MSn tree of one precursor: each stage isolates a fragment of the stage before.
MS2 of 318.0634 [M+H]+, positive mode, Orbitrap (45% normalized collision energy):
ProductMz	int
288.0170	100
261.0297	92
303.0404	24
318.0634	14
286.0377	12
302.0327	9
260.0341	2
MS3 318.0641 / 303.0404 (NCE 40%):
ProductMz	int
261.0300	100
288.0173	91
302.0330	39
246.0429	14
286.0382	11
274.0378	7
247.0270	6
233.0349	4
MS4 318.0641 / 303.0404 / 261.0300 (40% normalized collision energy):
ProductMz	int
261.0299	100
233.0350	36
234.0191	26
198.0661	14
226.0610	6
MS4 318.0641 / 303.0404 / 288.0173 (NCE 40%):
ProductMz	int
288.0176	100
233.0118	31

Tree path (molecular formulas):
C15H13ClN3O3+, minus CH3 gives C14H10ClN3O3+, minus C2H2O gives C12H8ClN3O2+
C15H13ClN3O3+, minus CH3 gives C14H10ClN3O3+, minus CH3 gives C13H7ClN3O3+
FORMULA: C15H12ClN3O3
SMILES: c1(-c2cc(Cl)c(OC)c(NC(C)=O)c2)nc2ncccc2o1
